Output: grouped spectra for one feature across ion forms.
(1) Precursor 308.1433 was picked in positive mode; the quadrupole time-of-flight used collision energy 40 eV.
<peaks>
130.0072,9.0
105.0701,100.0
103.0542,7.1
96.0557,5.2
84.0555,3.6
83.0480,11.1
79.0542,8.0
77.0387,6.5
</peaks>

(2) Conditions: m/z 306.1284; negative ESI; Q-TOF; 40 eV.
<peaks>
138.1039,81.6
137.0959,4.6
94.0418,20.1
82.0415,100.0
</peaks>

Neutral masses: 307.1360 from 308.1433 as [M+H]+; 307.1357 from 306.1284 as [M-H]-.
What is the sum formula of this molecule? C15H21N3O2S. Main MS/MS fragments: from the [M-H]- precursor, 138.1039 C7H12N3-, 94.0418 C4H4N3-, 82.0415 C3H4N3-. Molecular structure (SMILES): CC(C)Cn1nccc1NS(=O)(=O)CCc1ccccc1.
